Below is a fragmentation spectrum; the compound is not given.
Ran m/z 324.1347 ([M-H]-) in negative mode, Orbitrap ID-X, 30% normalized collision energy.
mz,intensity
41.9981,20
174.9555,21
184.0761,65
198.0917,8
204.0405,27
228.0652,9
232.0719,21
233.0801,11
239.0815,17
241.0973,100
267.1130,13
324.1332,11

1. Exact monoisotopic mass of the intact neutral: 325.1426
2. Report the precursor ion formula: C18H18N3O3-
3. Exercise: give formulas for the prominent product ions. 241.0973 C14H13N2O2-; 232.0719 C11H10N3O3-; 204.0405 C9H6N3O3-; 184.0761 C12H10NO-; 41.9981 CNO-
4. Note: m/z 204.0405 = C9H6N3O3-
5. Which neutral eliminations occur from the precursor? C7H8 (toluene) to 232.0719
6. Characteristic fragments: 41.9981 = cyanate
7. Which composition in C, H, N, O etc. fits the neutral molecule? C18H19N3O3
8. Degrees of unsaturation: 11
9. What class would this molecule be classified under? Pyridinecarboxylic acids and derivatives
10. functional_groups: amide; benzene ring; pyridine
11. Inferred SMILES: O=c1c(C(=O)NC)cc(C(=O)NC2CC2)cn1Cc1ccccc1
